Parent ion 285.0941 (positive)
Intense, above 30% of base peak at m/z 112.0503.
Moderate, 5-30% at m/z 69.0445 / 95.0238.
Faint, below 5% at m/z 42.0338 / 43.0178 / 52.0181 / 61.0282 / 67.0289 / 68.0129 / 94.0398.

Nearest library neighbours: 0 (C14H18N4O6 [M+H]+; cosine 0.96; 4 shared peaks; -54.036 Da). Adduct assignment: [M+H]+. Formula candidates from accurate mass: C9H12N6O5 (-0.3 ppm), C17H16O2S (-1.0 ppm), C9H20N2O4S2 (+1.3 ppm), C12H16F4OS (+3.6 ppm), C12H19F3S2 (-4.2 ppm); 19 CHNOPSFCl formulas within 5 ppm. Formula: C9H12N6O5. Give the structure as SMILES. C1(O)C(n2ccc(N)nc2=O)OC(CO)(N=[N+]=[N-])C1O. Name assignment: 4'-Azidocytidine. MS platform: Orbitrap ID-X. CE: NCE 60%.
